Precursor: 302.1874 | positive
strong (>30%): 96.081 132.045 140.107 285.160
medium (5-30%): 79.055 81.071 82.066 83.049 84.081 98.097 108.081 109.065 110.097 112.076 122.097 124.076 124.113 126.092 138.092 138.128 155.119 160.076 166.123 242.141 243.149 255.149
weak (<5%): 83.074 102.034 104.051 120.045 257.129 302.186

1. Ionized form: [M+H]+
2. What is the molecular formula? C17H23N3O2
3. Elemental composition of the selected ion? C17H24N3O2+
4. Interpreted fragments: 285.160 C17H21N2O2+, 140.107 C8H14NO+, 132.045 C8H6NO+, 126.092 C7H12NO+, 96.081 C6H10N+
5. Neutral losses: H3N (ammonia) to 285.160
6. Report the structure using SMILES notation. C1CCN(CCCOc2cccc(C#N)c2)CC1CC(N)=O
7. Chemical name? 2-{1-[3-(3-cyanophenoxy)propyl]piperidin-3-yl}acetamide
8. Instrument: Bruker timsTOF Pro 2
9. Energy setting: 40 eV
10. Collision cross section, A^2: 173.4
